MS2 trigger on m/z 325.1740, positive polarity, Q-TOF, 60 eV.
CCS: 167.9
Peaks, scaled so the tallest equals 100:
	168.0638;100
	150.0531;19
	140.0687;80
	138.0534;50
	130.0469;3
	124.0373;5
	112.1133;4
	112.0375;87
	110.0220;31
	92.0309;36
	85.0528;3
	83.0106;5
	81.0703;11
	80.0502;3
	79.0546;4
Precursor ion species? [M+H]+. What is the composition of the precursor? C14H24F3N2O3+. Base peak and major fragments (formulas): 168.0638 C6H9F3NO+, 150.0531 C6H7F3N+, 140.0687 C5H9F3N+, 138.0534 C5H7F3N+, 112.0375 C3H5F3N+, 110.0220 C3H3F3N+, 92.0309 C3H4F2N+, 81.0703 C6H9+. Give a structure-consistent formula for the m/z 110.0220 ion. C3H3F3N+. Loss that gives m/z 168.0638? C8H15NO2. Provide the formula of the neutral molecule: C14H23F3N2O3. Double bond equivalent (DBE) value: 3. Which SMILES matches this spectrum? CN(CC1(O)CCCC1)C(=O)C1COCCN1CC(F)(F)F.
